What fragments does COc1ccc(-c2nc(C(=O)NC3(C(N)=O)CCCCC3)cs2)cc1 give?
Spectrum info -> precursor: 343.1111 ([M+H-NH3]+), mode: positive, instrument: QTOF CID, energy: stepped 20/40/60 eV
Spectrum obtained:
{133.0529 <12>; 139.0220 <4>; 146.0609 <47>; 175.0092 <5>; 190.0326 <38>; 218.0277 <100>; 236.0389 <7>; 315.1169 <78>}
